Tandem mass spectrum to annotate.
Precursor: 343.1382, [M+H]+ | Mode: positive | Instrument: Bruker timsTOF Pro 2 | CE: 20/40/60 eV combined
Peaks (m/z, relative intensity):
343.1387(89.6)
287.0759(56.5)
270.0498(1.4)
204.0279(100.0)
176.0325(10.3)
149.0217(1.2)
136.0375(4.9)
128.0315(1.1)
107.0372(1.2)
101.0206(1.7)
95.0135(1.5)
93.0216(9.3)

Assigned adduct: [M+H]+. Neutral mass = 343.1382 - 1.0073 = 342.1309 Da.
Of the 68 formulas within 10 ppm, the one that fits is C15H17F3N4O2 (+1.6 ppm, RDBE 8).
Identify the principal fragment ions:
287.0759 C11H10F3N4O2+, loss of butene (C4H8)
204.0279 C8H5F3NO2+, loss of C7H13N3
176.0325 C7H5F3NO+, loss of C8H13N3O
Fragment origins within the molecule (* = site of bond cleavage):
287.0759 *n1cc(NC(=O)c2ccc(OCC(F)(F)F)nc2)cn1
204.0279 *C(=O)c1ccc(OCC(F)(F)F)nc1
176.0325 *c1ccc(OCC(F)(F)F)nc1
It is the C15H17F3N4O2 compound drawn as CC(C)Cn1cc(NC(=O)c2ccc(OCC(F)(F)F)nc2)cn1.
Exact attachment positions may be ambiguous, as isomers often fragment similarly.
